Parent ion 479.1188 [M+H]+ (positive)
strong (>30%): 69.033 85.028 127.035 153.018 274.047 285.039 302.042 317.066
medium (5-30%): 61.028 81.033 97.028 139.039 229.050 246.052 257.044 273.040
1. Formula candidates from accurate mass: C22H22O12 (+0.8 ppm), C14H20F2N10O3S2 (-2.9 ppm), C12H27F4N4O5PS2 (+3.9 ppm), C13H21F3N6O8S (+4.5 ppm); 223 CHNOPSFCl formulas within 5 ppm
2. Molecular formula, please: C22H22O12
3. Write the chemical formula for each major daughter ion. 317.066 C16H13O7+; 302.042 C15H10O7+; 274.047 C14H10O6+; 153.018 C7H5O4+; 85.028 C4H5O2+
4. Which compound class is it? Flavonoid glycosides
5. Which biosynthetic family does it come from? Shikimates and Phenylpropanoids; Flavonoids
6. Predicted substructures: phenol, alcohol, methoxy, glycoside, benzene ring
7. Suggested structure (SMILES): COc1cc(-c2oc3cc(O)cc(O)c3c(=O)c2OC2OC(CO)C(O)C(O)C2O)ccc1O
8. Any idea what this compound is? isorhamnetin-3-O-glucoside
9. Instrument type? Orbitrap ID-X
10. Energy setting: 60% (normalized)
